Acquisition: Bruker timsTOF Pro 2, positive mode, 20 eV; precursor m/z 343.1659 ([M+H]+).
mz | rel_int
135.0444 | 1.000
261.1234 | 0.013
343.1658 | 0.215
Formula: C19H22N2O4
Fragments: 135.0444 C8H7O2+
Diagnostic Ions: 135.0444 = methylenedioxybenzyl or methoxybenzoyl
Smiles: COc1ccccc1C(=O)N1CCCN(C(=O)c2occc2C)CC1
